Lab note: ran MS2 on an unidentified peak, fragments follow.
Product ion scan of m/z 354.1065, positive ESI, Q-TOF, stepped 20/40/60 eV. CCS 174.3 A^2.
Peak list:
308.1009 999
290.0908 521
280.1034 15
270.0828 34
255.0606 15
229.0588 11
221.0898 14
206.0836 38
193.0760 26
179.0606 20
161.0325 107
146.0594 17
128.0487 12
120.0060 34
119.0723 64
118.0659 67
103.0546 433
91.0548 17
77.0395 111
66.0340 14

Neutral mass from [M+H]+: 354.1065 - 1.0073 = 353.0992 Da.
Accurate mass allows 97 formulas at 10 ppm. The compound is C16H14F3N3O3 (+1.4 ppm, 10 rings plus double bonds).
Diagnostic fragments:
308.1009 C15H13F3N3O+, loss of formic acid (or H2O + CO) (CH2O2)
290.0908 C15H11F3N3+, loss of CH4O3
270.0828 C15H10F2N3+, loss of CH5FO3
161.0325 C6H4F3N2+, loss of C10H11NO3
103.0546 C8H7+, loss of C8H8F3N3O3
Bond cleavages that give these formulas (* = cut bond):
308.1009 *C(Cc1ccccc1)NC(=O)c1cc(C)nc(C(F)(F)F)n1
161.0325 *c1cc(C)nc(C(F)(F)F)n1
103.0546 *C(*)Cc1ccccc1
Candidate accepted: Cc1cc(C(=O)NC(Cc2ccccc2)C(=O)O)nc(C(F)(F)F)n1, C16H14F3N3O3.
